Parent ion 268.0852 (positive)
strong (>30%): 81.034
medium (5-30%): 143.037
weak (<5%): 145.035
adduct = [M+H]+
candidate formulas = C12H14ClN3O2 (+1.8 ppm), C11H19Cl2NO2 (-5.1 ppm), C10H18FNO2S2 (+6.1 ppm), C6H14F4N3O2P (+7.3 ppm), C13H9N5O2 (+8.6 ppm); 22 CHNOPSFCl formulas within 10 ppm
formula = C12H14ClN3O2
smiles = Cc1nn(CC(=O)NCc2ccco2)c(C)c1Cl
instrument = Bruker timsTOF Pro 2
collision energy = 40 eV
ccs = 161.7
